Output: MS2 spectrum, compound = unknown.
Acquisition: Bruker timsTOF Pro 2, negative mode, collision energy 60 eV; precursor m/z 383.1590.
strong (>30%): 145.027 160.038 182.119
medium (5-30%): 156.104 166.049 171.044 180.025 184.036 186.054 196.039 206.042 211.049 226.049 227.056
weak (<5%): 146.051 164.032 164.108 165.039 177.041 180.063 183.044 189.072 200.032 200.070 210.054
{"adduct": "[M-H]-", "formula": "C19H23F3N2O3", "smiles": "O=C(O)CCC1CCCN(C2CCN(c3ccc(C(F)(F)F)cc3)C2=O)C1"}
